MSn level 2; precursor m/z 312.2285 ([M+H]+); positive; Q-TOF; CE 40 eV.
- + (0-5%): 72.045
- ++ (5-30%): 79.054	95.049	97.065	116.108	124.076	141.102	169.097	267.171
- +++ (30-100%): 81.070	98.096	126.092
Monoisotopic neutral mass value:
311.2209
Formula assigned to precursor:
C16H30N3O3+
Base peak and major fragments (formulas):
126.092 C7H12NO+; 98.096 C6H12N+; 81.070 C6H9+
Q: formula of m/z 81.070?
C6H9+
Assign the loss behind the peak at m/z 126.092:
C9H18N2O2
Empirical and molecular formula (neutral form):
C16H29N3O3
Total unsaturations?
4
Functional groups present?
amide, alcohol, urea
Which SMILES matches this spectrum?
CN(C)C(=O)C1(CNC(=O)NC2(CO)CCCC2)CCCC1
Proposed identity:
1-[({[1-(hydroxymethyl)cyclopentyl]carbamoyl}amino)methyl]-N,N-dimethylcyclopentane-1-carboxamide
